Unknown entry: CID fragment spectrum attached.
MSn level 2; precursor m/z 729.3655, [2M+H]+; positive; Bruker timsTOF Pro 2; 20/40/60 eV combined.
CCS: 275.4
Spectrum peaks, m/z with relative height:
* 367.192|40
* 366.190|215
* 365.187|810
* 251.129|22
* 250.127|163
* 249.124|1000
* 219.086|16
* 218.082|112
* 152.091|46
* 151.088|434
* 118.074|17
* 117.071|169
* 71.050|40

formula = C22H24N2O3
smiles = CN(C(=O)c1cccc(NC(=O)C2CCCO2)c1)C1CCc2ccccc21
